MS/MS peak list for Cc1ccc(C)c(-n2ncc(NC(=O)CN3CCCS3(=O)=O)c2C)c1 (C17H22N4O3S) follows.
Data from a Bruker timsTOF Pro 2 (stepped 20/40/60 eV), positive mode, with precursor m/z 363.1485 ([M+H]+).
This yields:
# +++ [over 30%]
363.1503, 134.0275
# ++ [5 to 30%]
228.1137, 271.1561, 158.0950, 214.1345
# + [up to 5%]
213.0910, 185.1047, 146.0970, 242.1296, 230.1293, 70.0658
CCS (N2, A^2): 189.5
